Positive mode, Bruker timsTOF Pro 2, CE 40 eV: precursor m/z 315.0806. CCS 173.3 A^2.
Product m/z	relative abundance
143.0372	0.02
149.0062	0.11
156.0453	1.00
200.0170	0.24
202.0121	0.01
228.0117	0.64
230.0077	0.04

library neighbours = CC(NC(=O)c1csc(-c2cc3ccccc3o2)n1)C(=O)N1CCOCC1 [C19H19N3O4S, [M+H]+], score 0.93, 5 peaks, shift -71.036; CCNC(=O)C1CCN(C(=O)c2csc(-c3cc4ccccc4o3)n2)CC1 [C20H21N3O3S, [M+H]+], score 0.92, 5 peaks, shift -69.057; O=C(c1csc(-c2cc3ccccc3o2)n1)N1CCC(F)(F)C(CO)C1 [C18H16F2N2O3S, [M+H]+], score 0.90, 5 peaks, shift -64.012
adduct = [M+H]+
formula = C16H14N2O3S
fragments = 228.0117 C12H6NO2S+, 200.0170 C11H6NOS+
smiles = O=C(c1csc(-c2cc3ccccc3o2)n1)N1CCOCC1
name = 4-[2-(1-benzofuran-2-yl)-1,3-thiazole-4-carbonyl]morpholine
